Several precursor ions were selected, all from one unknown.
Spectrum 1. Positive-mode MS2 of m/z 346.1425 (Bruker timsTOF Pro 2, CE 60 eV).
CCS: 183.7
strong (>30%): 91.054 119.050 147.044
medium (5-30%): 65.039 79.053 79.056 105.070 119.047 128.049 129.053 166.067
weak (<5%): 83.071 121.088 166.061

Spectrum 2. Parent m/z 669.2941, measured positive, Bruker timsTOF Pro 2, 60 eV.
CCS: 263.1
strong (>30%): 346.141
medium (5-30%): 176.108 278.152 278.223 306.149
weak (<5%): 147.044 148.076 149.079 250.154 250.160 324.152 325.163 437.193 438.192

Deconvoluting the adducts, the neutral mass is 323.1533 from 346.1425 as [M+Na]+, 323.1524 from 669.2941 as [2M+Na]+.
Q: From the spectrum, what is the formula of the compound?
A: C20H21NO3
Q: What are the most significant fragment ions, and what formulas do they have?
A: from the [2M+Na]+ precursor, 346.141 C20H21NNaO3+; 306.149 C20H20NO2+; 278.152 C17H21NNaO+; 250.160 C18H20N+; 176.108 C11H14NO+
Q: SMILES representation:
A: CCN(C(=O)C1Cc2ccccc2C(=O)O1)c1cc(C)ccc1C
